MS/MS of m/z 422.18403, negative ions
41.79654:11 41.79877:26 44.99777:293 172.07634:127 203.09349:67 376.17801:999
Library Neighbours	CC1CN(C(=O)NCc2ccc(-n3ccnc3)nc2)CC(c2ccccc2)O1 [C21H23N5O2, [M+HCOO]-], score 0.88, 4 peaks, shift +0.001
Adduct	[M+HCOO]-
Formula	C21H23N5O2
Fragments	376.17801 C21H22N5O2-; 203.09349 C10H11N4O-; 172.07634 C11H10NO-
Smiles	Cc1nc2c(cc1C(=O)NC(C)c1ccc3c(c1)CCC(=O)N3)c(C)nn2C
Instrument	Orbitrap ID-X
Collision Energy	20% (normalized)
